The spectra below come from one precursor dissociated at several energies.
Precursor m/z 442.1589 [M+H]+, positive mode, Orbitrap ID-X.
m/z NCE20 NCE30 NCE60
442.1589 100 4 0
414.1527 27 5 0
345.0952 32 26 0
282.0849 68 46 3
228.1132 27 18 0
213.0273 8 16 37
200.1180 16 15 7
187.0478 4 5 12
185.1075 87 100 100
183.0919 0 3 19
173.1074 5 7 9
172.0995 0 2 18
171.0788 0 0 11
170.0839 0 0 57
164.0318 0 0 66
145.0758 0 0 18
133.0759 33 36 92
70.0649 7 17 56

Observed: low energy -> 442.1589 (C21H19F3N7O+) base peak; high energy -> 185.1075 (C12H13N2+) base peak.
{"formula": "C21H18F3N7O", "smiles": "O=C(c1cn(-c2ccc(C(F)(F)F)cn2)nn1)N1CCCC1c1nc2ccc(C)cc2[nH]1"}
